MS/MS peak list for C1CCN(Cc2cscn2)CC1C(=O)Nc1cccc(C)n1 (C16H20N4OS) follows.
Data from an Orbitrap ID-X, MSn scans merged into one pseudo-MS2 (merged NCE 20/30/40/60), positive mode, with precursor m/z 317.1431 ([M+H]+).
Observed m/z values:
209.074:100 98.006:84 44.979:73 109.076:71 70.995:70 65.039:44 92.049:20 110.060:18 116.016:12 189.139:10 203.118:9 317.143:9 112.076:3 175.087:3 192.048:2 152.053:2
